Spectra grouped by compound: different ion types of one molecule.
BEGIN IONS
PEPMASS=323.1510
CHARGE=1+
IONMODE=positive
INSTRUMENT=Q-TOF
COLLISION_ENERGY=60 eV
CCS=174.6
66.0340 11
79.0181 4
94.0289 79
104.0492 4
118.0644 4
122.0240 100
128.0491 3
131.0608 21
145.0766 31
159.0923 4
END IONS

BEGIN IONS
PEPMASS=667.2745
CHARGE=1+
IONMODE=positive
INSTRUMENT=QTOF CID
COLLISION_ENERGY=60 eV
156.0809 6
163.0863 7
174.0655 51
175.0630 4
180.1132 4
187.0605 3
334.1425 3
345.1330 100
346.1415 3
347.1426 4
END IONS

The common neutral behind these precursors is 322.1437 from 323.1510 as [M+H]+; 322.1426 from 667.2745 as [2M+Na]+.
FORMULA: C18H18N4O2
FRAGMENTS: from the [2M+Na]+ precursor, 345.1330 C18H18N4NaO2+, 180.1132 C9H14N3O+, 174.0655 C9H8N3O+, 163.0863 C9H11N2O+, 156.0809 C11H10N+
SMILES: C(#N)c1ccccc1N1CCCN(C(=O)c2ccc(O)nc2)CC1
